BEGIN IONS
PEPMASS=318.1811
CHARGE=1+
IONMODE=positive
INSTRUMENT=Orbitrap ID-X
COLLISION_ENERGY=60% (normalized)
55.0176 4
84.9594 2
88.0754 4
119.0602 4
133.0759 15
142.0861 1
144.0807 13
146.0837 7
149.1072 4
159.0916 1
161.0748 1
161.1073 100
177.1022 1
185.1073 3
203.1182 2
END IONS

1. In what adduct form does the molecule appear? [M+H]+
2. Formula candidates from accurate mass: C15H25F2N3S (+0.3 ppm), C17H23N3O3 (-0.4 ppm), C9H25ClFN7O2 (-1.3 ppm), C14H27ClF3NO (+1.6 ppm), C12H24ClN7O (+2.3 ppm); 13 CHNOPSFCl formulas within 5 ppm
3. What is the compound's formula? C17H23N3O3
4. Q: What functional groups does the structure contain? amide; lactam; aniline nitrogen; benzene ring; morpholine
5. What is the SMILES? CC1(C)Nc2ccccc2N(CCC(=O)N2CCOCC2)C1=O
